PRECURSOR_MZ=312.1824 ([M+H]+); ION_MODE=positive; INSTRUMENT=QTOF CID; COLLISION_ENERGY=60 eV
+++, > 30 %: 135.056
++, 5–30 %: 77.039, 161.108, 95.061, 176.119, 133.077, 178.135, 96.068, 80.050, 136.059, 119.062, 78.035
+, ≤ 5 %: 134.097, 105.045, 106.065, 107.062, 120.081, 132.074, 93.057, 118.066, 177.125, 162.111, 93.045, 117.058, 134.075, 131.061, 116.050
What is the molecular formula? C17H21N5O. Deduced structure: O=C(Nc1ccc(N2CCCCC2)cn1)c1n[nH]c2c1CCC2.
